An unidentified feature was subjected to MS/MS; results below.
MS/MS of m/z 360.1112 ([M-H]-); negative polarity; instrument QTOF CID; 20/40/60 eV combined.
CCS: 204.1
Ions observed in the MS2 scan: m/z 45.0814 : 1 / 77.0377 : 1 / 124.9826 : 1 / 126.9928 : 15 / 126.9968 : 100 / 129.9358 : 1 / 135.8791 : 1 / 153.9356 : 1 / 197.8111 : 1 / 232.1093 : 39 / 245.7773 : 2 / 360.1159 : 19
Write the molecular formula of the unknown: C18H20ClN3O3. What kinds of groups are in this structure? amide, benzene ring, pyrazole, aryl chloride. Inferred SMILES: CC1Cc2c(C(=O)N3CC(Oc4ccccc4Cl)C3)n[nH]c2C(C)O1.
